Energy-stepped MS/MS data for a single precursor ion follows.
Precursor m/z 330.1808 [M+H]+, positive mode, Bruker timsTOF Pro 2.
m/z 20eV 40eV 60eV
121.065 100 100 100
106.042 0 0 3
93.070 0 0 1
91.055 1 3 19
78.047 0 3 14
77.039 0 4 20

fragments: 121.065 C8H9O+, 91.055 C7H7+, 78.047 C6H6+, 77.039 C6H5+
formula: C18H23N3O3
smiles: COc1ccc(COCC(=O)N2CCCC(c3ccn[nH]3)C2)cc1
